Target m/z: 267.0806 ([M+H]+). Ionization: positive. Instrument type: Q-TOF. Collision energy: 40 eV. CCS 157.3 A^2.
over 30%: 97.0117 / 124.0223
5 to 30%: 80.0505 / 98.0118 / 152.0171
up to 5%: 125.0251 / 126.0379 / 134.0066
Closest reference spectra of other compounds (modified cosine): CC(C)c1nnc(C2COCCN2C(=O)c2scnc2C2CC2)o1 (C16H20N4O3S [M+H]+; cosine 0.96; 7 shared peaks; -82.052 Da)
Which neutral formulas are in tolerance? C12H12ClFN4 (-0.5 ppm), C12H14N2O3S (+3.0 ppm), C11H19ClO3S (-3.8 ppm), C10H16F2N2S2 (+3.9 ppm); 33 CHNOPSFCl formulas within 10 ppm
Provide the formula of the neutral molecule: C12H14N2O3S
Assign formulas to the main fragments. 152.0171 C7H6NOS+, 124.0223 C6H6NS+, 80.0505 C5H6N+
What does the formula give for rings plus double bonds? 7
Annotation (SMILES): O=C(O)CN(C(=O)c1scnc1C1CC1)C1CC1
